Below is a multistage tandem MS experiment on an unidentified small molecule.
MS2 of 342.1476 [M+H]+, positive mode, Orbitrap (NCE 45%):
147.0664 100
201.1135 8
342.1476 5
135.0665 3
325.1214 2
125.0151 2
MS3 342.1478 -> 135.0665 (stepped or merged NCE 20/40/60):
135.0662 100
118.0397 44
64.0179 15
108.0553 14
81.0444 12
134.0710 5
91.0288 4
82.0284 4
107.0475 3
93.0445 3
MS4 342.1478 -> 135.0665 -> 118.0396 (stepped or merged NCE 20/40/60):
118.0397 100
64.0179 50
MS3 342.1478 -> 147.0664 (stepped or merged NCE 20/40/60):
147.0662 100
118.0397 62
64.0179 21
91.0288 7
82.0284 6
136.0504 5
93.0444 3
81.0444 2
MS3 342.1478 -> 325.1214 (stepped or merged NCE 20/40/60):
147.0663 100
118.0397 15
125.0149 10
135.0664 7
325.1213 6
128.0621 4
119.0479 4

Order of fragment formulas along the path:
C18H21ClN5+ -(C12H14ClN)-> C6H7N4+ -(H3N)-> C6H4N3+
C18H21ClN5+ -(C11H14ClN)-> C7H7N4+
C18H21ClN5+ -(H3N)-> C18H18ClN4+
{"formula": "C18H20ClN5", "class": "Organoheterocyclic compounds > Piperidines > Benzylpiperidines", "smiles": "NC1(Cc2ccc(Cl)cc2)CCN(c2ncnc3[nH]ccc23)CC1"}
